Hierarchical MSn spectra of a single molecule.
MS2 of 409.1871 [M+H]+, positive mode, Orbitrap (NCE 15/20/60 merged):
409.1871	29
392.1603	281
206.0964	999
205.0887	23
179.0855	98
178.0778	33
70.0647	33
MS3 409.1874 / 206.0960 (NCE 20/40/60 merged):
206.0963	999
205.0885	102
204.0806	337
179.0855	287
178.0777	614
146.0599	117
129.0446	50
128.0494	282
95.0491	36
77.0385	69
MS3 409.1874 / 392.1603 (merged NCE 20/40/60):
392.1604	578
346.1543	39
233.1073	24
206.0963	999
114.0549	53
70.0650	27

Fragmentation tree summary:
C22H25N4O4+, minus C7H13N3O4 gives C15H12N+
C22H25N4O4+, minus H3N gives C22H22N3O4+
formula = C22H24N4O4
name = EiM08-07336
smiles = NC(=O)NCCCC(NC(=O)Cn1c(-c2ccccc2)cc2ccccc21)C(=O)O
